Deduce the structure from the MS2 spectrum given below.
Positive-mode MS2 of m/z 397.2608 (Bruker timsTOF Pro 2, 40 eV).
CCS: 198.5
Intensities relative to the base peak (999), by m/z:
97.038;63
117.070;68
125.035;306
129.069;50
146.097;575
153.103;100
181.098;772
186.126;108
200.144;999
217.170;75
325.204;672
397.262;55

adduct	[M+H]+
formula	C23H32N4O2
groups	amide; tertiary amine; benzene ring; pyrazole
smiles	CC(C)Cn1[nH]c(CC(=O)NCC2c3ccccc3CCN2CC2CC2)cc1=O
